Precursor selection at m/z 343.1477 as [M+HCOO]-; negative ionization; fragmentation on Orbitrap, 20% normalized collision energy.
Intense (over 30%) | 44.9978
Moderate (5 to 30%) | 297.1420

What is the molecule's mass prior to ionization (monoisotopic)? 298.1493
Formulas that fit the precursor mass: C15H20F2N2O2 (+0.7 ppm), C10H26N4O2S2 (-0.7 ppm), C8H20F2N8S (-1.6 ppm), C18H22N2S (-2.9 ppm), C18H19FN2O (+4.5 ppm); 14 CHNOPSFCl formulas within 5 ppm
Deduce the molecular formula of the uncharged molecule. C15H20F2N2O2
Annotate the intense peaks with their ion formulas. 297.1420 C15H19F2N2O2-
Give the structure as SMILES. c1(C(F)F)ccc(CNC(=O)NC2CCOC2(C)C)cc1
